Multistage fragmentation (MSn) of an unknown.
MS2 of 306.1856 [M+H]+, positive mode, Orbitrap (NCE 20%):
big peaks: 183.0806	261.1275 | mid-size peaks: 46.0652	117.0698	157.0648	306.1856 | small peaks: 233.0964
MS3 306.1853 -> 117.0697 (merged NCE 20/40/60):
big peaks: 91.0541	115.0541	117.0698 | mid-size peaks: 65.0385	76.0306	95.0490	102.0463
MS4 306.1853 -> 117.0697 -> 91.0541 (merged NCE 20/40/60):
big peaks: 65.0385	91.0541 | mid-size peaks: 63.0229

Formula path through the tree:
C21H24NO+ -(C12H15NO)-> C9H9+ -(C2H2)-> C7H7+
Formula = C21H23NO
Smiles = CN(C)C(CCOc1cccc2ccccc12)c1ccccc1
Name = Dapoxetine
